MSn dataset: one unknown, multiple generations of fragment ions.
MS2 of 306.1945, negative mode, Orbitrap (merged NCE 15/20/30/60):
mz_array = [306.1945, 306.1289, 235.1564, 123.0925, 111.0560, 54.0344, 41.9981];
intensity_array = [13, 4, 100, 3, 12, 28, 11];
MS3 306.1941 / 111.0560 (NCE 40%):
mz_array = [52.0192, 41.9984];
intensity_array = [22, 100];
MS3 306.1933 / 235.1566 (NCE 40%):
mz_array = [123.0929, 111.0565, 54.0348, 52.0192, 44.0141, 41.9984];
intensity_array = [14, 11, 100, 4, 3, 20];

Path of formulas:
C15H24N5O2-, minus C10H17N3O gives C5H7N2O-
C15H24N5O2-, minus C3H5NO gives C12H19N4O-
Q: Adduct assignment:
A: [M-H]-
Q: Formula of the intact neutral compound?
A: C15H25N5O2
Q: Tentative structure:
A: O=C(NCC)N1CCC(NC(=O)c2cc(C(C)C)nn2C)C1
